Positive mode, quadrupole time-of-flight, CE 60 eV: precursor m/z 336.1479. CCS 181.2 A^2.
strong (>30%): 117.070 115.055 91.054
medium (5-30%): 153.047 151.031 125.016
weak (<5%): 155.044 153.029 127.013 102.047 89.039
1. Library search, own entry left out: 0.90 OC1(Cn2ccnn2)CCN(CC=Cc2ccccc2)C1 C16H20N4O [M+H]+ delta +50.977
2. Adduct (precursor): [M+H]+
3. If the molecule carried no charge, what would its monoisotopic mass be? 335.1401
4. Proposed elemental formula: C17H22ClN3O2
5. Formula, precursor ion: C17H23ClN3O2+
6. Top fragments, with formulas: 117.070 C9H9+; 115.055 C9H7+; 91.054 C7H7+
7. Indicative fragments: 125.016 = chlorobenzyl, 91.054 = benzyl/tropylium
8. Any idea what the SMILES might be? CCc1cccc(Cl)c1CN1CC(C)OC(c2nnc(C)o2)C1
